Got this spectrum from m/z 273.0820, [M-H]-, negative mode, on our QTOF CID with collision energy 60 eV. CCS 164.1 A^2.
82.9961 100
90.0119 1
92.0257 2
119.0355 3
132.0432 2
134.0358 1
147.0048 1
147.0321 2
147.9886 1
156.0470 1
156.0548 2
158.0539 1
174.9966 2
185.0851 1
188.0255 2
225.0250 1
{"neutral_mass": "274.0888", "formula": "C13H14N4OS", "fragments": "82.9961 C4H3S-", "smiles": "O=C(Nc1cncnc1N1CCCC1)c1ccsc1"}
